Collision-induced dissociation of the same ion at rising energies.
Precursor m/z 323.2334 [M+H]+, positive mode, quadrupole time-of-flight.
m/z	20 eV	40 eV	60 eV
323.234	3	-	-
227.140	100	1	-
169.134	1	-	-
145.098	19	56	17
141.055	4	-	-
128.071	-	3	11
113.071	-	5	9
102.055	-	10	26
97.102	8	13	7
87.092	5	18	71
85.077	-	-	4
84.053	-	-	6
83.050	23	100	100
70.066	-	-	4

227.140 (C11H19N2O3+) is most intense at low collision energy but is overtaken by 83.050 (C5H7O+) at high collision energy.
For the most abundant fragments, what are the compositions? 227.140 C11H19N2O3+, 145.098 C6H13N2O2+, 128.071 C6H10NO2+, 102.055 C4H8NO2+, 97.102 C7H13+, 87.092 C4H11N2+, 83.050 C5H7O+. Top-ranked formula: C18H30N2O3. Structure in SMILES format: CC1CCCC(OCC(=O)N2CCN(C(=O)C3CC3C)CC2)C1.
